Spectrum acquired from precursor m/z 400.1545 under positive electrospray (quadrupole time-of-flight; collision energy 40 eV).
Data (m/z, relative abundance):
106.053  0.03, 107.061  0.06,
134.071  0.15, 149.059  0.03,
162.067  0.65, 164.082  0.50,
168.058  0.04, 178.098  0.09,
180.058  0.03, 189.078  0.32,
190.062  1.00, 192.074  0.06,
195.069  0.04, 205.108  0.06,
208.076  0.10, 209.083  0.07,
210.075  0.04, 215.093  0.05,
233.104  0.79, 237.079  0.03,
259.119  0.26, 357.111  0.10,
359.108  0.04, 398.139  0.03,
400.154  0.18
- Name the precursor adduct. [M+H]+
- Looking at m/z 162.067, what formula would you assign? C8H8N3O+
- Formula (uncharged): C20H22ClN5O2
- Unsaturation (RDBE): 12
- Deduced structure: Cc1cc(C(=O)N2CCN(c3cc(Cl)ccc3C)CC2)c2c(=O)[nH]n(C)c2n1
